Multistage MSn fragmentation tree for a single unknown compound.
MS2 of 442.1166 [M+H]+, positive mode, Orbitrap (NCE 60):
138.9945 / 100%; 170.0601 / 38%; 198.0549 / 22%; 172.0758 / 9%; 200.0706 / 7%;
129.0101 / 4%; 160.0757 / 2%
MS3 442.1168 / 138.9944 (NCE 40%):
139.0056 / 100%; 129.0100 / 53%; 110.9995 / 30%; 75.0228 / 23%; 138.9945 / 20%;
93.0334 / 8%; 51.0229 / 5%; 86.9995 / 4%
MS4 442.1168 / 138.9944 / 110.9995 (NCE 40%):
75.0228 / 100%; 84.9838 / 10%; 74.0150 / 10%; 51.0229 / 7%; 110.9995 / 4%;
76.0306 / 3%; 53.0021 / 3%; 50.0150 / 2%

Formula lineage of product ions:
C22H21ClN3O5+, minus C15H17N3O4 gives C7H4ClO+, minus CO gives C6H4Cl+
1. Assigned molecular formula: C22H20ClN3O5
2. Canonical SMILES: CC(NC(=O)C(Cc1cc(=O)[nH]c2ccccc12)NC(=O)c1ccc(Cl)cc1)C(=O)O
